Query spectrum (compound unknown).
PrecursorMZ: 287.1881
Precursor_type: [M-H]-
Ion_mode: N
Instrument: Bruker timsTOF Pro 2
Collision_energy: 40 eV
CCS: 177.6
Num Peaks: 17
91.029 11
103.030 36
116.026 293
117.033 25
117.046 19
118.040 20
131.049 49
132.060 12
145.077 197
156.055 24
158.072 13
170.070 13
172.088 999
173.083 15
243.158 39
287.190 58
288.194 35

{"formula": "C16H24N4O", "smiles": "CC(C)(CNc1ccc(C#N)cn1)N1CC(C)OC(C)C1"}
